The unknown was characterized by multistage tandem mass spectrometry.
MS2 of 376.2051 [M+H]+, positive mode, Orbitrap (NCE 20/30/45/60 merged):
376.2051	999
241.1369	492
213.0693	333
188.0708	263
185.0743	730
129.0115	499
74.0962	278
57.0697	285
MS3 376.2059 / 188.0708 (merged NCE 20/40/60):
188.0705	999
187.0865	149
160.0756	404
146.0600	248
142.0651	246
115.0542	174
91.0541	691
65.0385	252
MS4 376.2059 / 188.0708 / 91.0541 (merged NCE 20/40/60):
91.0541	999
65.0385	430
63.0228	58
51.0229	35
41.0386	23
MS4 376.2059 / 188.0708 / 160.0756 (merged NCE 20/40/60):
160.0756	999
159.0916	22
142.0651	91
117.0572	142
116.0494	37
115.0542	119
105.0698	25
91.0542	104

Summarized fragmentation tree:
C20H30N3O2S+, minus C9H20N2S gives C11H10NO2+, minus C4H3NO2 gives C7H7+
C20H30N3O2S+, minus C9H20N2S gives C11H10NO2+, minus CO gives C10H10NO+
State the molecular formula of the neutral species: C20H29N3O2S. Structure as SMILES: CCCCN=C1SC(CC(=O)Nc2cccc(C)c2)C(=O)N1CCCC.
